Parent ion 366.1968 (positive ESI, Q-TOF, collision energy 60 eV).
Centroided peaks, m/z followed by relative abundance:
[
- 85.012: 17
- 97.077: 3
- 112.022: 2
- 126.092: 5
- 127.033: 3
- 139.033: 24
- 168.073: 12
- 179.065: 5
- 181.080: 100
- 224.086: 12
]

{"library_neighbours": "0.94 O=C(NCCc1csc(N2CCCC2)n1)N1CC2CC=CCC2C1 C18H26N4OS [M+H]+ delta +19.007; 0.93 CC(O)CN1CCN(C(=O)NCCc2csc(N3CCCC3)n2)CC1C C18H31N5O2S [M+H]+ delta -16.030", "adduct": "[M+H]+", "candidate_formulas": "C17H27N5O2S (+2.7 ppm), C11H27ClF3N7O (-6.2 ppm), C14H28F5N3S (-7.9 ppm), C14H29Cl2N7 (+9.2 ppm); 42 CHNOPSFCl formulas within 10 ppm", "formula": "C17H27N5O2S", "fragments": "224.086 C10H14N3OS+; 181.080 C9H13N2S+; 179.065 C9H11N2S+; 168.073 C8H12N2S+; 139.033 C6H7N2S+", "smiles": "NC(=O)CC1CCCN(C(=O)NCCc2csc(N3CCCC3)n2)C1"}
